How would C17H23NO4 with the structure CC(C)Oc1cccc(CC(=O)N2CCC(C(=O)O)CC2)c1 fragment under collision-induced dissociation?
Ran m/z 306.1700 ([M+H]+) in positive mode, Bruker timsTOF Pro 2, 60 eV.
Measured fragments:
77.0400  312 C6H5+; 79.0554  93 C6H7+; 84.0818  231 C5H10N+; 94.0662  112 C6H8N+; 107.0503  1000 C7H7O+; 112.0765  141 C6H10NO+; 130.0877  28 C6H12NO2+
CCS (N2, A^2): 179.7
